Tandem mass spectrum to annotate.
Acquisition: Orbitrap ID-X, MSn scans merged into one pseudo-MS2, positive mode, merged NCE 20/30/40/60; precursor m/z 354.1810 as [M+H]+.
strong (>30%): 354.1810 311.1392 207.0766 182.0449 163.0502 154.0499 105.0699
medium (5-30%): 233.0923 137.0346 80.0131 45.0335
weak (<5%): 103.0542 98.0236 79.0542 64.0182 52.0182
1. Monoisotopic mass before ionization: 353.1739
2. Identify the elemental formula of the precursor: C20H24N3O3+
3. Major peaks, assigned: 311.1392 C18H19N2O3+, 207.0766 C10H11N2O3+, 163.0502 C8H7N2O2+, 137.0346 C6H5N2O2+, 105.0699 C8H9+
4. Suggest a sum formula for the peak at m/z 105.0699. C8H9+
5. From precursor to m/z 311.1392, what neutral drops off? C2H5N
6. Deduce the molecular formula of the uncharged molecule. C20H23N3O3
7. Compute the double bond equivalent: 11
8. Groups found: amide; tertiary amine; benzene ring; pyridine; piperazine
9. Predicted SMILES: O=C(c1ccc2c(n1)OCCO2)N1CCN(CCc2ccccc2)CC1
